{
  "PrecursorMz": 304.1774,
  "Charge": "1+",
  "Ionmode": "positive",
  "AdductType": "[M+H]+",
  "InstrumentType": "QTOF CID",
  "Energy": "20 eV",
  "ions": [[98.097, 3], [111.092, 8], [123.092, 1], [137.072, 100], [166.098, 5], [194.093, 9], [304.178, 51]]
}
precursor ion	C15H22N5O2+
formula	C15H21N5O2
smiles	Cc1nn(C)c(C)c1C(=O)N1CCCCCC1c1ncon1
